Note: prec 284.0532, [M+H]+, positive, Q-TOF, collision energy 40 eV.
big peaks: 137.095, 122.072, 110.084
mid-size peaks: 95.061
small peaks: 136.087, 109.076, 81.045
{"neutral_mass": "283.0449", "formula": "C11H13N3O2S2", "groups": "aniline nitrogen, sulfonamide, pyridine, thiophene", "smiles": "CN(C)c1ccc(NS(=O)(=O)c2cccs2)cn1", "name": "N-[6-(dimethylamino)pyridin-3-yl]thiophene-2-sulfonamide"}
